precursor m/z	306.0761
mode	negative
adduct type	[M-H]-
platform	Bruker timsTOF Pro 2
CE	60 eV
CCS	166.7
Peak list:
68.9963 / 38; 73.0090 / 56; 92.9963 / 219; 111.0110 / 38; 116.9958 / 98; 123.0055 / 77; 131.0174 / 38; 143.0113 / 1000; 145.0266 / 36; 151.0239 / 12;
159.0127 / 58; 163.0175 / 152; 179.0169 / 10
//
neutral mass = 307.0832
fragments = 163.0175 C7H3F4-; 143.0113 C7H2F3-; 123.0055 C7HF2-
formula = C13H13F4NO3
rdbe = 6
groups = carboxylic acid; amide; benzene ring; trifluoromethyl; aryl fluoride
smiles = CC(C)C(NC(=O)c1cccc(C(F)(F)F)c1F)C(=O)O
